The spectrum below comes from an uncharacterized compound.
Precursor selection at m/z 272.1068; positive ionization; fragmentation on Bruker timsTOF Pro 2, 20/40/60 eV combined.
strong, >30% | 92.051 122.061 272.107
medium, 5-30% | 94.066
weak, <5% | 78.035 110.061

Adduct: [M+H]+
Formula: C11H17N3O3S
Groups: methoxy, tertiary amine, sulfonamide, pyridine, pyrrolidine
Smiles: COc1ncccc1CN1CCC(S(N)(=O)=O)C1
Name: 1-[(2-methoxypyridin-3-yl)methyl]pyrrolidine-3-sulfonamide
